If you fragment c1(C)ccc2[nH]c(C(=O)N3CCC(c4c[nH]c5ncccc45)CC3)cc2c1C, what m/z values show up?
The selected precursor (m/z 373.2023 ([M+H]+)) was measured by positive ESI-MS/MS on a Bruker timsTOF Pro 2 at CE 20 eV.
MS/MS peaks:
Big peaks, 30-100% | 373.203 / 228.114 / 172.077
Mid-size peaks, 5-30% | 202.135 / 200.083
Small peaks, 0-5% | 183.092
Ion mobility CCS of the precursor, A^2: 190.8
